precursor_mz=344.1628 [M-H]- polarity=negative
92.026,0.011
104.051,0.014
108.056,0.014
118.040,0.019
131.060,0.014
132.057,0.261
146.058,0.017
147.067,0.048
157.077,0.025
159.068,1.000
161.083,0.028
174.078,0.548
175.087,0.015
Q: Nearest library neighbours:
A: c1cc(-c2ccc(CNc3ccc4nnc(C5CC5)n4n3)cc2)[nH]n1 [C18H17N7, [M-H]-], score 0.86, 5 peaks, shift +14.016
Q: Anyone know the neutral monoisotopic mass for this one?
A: 345.1702
Q: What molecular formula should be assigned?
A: C19H19N7
Q: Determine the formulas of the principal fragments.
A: 174.078 C8H8N5-; 159.068 C8H7N4-; 147.067 C7H7N4-
Q: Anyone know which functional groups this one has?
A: benzene ring, imidazole
Q: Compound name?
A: 3-cyclopropyl-N-({4-[(1H-imidazol-1-yl)methyl]phenyl}methyl)-[1,2,4]triazolo[4,3-b]pyridazin-6-amine
Q: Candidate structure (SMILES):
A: c1cn(Cc2ccc(CNc3ccc4nnc(C5CC5)n4n3)cc2)cn1
Q: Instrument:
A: Bruker timsTOF Pro 2
Q: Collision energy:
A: 40 eV
Q: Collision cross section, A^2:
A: 187.3
